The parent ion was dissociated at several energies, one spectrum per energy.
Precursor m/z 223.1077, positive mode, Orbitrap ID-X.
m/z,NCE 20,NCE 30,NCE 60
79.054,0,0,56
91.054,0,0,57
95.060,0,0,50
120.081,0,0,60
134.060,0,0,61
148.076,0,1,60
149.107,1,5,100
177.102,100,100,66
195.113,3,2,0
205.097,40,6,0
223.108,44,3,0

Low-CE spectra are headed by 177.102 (C10H13N2O+); high-CE spectra are headed by 149.107 (C9H13N2+).
{"adduct": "[M+H]+", "fragments": "205.097 C11H13N2O2+, 177.102 C10H13N2O+, 149.107 C9H13N2+, 148.076 C9H10NO+, 134.060 C8H8NO+, 95.060 C5H7N2+", "formula": "C11H14N2O3", "smiles": "O=C(O)Cn1nc2c(cc1=O)CCCCC2"}
